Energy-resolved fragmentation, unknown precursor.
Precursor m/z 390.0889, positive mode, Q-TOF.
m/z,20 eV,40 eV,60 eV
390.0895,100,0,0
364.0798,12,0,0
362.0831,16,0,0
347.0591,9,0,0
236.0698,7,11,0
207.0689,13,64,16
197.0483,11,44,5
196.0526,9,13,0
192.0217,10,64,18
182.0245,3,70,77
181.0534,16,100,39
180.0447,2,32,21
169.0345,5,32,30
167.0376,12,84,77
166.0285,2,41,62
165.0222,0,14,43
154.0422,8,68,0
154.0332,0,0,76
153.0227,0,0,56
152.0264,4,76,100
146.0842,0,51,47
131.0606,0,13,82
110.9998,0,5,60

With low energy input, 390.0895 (C18H18Cl2N5O+) is the prominent product ion; with high energy input, 152.0264 (C8H7ClN+) is.
Q: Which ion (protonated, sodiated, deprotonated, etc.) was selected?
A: [M+H]+
Q: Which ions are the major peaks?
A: 236.0698 C10H11ClN5+, 197.0483 C9H10ClN2O+, 181.0534 C9H10ClN2+, 167.0376 C8H8ClN2+, 165.0222 C8H6ClN2+, 154.0422 C8H9ClN+, 152.0264 C8H7ClN+, 146.0842 C9H10N2+
Q: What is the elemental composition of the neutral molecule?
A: C18H17Cl2N5O
Q: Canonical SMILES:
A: Cc1c(C(=O)Nc2cccc(Cl)c2N(C)C)nnn1-c1ccccc1Cl
